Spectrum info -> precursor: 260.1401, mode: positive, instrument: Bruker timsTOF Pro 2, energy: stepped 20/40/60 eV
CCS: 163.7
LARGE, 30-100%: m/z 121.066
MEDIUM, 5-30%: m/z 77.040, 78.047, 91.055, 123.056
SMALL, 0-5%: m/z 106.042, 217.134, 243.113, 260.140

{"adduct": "[M+H]+", "candidate_formulas": "C6H19ClFN7O (+1.8 ppm), C14H17N3O2 (+2.9 ppm), C13H22ClNO2 (-4.2 ppm), C11H21ClF3N (+5.3 ppm); 12 CHNOPSFCl formulas within 10 ppm", "formula": "C14H17N3O2", "precursor_ion": "C14H18N3O2+", "fragments": "123.056 C6H7N2O+, 121.066 C8H9O+, 91.055 C7H7+", "diagnostic_ions": "91.055 = benzyl/tropylium; 77.040 = phenyl", "groups": "amide, methoxy, benzene ring, pyrazole", "smiles": "COc1cccc(CNC(=O)c2cc(C)n(C)n2)c1", "name": "N-[(3-methoxyphenyl)methyl]-1,5-dimethyl-1H-pyrazole-3-carboxamide"}
